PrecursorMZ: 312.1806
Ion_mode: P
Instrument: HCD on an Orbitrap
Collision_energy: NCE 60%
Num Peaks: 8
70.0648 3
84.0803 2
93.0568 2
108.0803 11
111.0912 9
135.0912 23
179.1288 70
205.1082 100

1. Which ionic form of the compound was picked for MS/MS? [M+H]+
2. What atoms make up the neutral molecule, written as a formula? C17H21N5O
3. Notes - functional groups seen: aniline nitrogen, urea, benzene ring, piperidine, pyrimidine
4. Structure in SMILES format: Cc1cccc(NC(=O)Nc2cc(N3CCCCC3)ncn2)c1
